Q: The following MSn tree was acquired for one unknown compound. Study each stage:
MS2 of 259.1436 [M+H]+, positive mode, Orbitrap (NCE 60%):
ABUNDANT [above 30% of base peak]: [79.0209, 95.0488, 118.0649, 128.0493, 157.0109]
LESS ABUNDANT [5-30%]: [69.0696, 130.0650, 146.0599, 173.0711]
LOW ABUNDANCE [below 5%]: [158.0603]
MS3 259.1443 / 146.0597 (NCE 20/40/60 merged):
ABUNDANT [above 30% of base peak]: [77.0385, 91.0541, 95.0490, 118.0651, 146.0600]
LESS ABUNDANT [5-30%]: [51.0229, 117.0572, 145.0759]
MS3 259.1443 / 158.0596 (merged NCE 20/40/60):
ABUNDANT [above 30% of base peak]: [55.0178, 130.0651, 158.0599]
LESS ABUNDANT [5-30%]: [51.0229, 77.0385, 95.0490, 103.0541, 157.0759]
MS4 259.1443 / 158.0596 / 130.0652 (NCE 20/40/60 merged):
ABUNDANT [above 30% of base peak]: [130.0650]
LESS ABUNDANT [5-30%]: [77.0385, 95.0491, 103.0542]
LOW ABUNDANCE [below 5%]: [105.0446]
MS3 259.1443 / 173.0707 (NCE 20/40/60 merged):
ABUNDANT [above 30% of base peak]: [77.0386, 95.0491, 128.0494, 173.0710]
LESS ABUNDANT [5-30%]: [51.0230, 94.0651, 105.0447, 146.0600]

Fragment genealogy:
C15H19N2O2+, minus C6H11NO gives C9H8NO+
C15H19N2O2+, minus C5H11NO gives C10H8NO+, minus CO gives C9H8N+
C15H19N2O2+, minus C5H10O gives C10H9N2O+
FORMULA: C15H18N2O2
SMILES: C=C(C)CCNC(=O)C1CC(c2ccccc2)=NO1
